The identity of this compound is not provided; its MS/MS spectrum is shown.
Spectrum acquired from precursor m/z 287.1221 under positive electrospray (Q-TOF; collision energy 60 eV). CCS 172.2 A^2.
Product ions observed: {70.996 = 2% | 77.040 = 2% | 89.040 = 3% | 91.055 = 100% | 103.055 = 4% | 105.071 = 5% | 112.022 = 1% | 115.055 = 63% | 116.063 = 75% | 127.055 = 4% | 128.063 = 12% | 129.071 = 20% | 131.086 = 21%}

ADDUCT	[M+H]+
FORMULA	C16H18N2OS
GROUPS	amide; benzene ring; thiazole
SMILES	Cc1cccc(C2(C(=O)NCc3csc(C)n3)CC2)c1
